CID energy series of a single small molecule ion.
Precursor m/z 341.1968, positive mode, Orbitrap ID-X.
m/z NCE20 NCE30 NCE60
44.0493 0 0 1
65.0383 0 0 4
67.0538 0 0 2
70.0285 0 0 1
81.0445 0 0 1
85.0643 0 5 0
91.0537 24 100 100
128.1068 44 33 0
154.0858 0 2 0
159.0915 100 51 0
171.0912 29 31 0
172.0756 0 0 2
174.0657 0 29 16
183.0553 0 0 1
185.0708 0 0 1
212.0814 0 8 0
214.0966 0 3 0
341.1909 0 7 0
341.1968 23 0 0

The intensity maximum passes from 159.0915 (C10H11N2+) at low energy to 91.0537 (C7H7+) at high energy.
ADDUCT	[M+H]+
FRAGMENTS	174.0657 C9H8N3O+, 171.0912 C11H11N2+, 159.0915 C10H11N2+, 128.1068 C7H14NO+, 91.0537 C7H7+
FORMULA	C19H24N4O2
SMILES	O=C(NCc1cnn(Cc2ccccc2)c1)N1CCOCC2(CC2)C1
